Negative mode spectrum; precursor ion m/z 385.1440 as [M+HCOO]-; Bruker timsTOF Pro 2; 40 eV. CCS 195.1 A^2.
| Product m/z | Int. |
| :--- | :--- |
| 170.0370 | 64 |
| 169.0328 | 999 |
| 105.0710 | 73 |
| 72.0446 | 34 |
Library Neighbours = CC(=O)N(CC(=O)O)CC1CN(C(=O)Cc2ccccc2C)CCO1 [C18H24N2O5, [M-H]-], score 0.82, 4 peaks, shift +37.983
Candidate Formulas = C16H24N2O4S (+0.3 ppm), C15H26ClFO5 (+1.5 ppm), C13H22F6O3 (-4.5 ppm); 58 CHNOPSFCl formulas within 10 ppm
Formula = C16H24N2O4S
Fragments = 169.0328 C8H9O2S-, 105.0710 C8H9-, 72.0446 C3H6NO-
Smiles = CCc1ccccc1S(=O)(=O)N1CCCC(O)(CC(=O)NC)C1
